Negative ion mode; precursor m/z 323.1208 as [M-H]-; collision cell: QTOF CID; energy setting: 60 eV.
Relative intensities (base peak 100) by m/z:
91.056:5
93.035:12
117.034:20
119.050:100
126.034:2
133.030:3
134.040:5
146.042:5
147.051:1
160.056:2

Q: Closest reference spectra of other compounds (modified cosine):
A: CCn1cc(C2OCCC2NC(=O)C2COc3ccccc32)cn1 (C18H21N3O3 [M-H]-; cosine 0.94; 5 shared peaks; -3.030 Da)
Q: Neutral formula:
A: C19H17FN2O2
Q: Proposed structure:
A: O=C(NCCc1c[nH]c2cc(F)ccc12)C1COc2ccccc21
